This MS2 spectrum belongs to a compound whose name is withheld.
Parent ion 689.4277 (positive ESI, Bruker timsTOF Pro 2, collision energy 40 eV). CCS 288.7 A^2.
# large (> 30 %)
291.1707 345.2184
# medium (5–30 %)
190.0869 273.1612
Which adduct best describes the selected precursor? [2M+H]+
Theoretical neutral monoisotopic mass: 344.2100
Write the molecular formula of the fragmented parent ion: C40H57N4O6+
Fragmentation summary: 345.2184 C20H29N2O3+; 291.1707 C16H23N2O3+; 273.1612 C16H21N2O2+; 190.0869 C11H12NO2+
Give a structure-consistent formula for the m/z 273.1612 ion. C16H21N2O2+
What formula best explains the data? C20H28N2O3
How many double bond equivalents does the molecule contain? 8
Functional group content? amide, benzene ring, piperidine
Elucidated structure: c1cc(C(=O)N2CCC(OCC3CC3)CC2)ccc1C(=O)NC(C)C
Give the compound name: 4-[4-(cyclopropylmethoxy)piperidine-1-carbonyl]-N-(propan-2-yl)benzamide
